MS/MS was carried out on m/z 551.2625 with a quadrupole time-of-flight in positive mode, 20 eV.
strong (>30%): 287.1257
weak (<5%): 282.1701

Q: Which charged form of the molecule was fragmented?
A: [2M+Na]+
Q: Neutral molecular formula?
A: C15H20O4
Q: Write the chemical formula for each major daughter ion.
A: 287.1257 C15H20NaO4+
